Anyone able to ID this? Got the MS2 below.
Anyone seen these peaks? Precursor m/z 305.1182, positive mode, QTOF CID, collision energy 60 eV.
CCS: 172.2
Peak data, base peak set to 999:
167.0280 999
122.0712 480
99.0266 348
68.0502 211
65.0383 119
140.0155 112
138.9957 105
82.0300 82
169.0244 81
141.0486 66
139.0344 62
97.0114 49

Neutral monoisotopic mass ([M+H]+): 305.1182 - 1.0073 = 304.1109 Da
Elemental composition C13H16N6OS (+1.0 ppm, RDBE 9), picked from 48 formulas within 10 ppm.
Annotated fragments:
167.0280 C7H7N2OS+, loss of C6H10N4
141.0486 C6H9N2S+, loss of C7H8N4O
138.9957 C5H3N2OS+, loss of C8H14N4
122.0712 C6H8N3+, loss of C7H9N3OS
Possible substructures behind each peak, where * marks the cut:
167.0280 *C(=O)Nc1nc2c(s1)CCC2
141.0486 *Nc1nc2c(s1)CCC2
122.0712 *Cc1nc(C2CC2)n[nH]1
The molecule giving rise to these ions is O=C(NCc1nc(C2CC2)n[nH]1)Nc1nc2c(s1)CCC2 (C13H16N6OS).
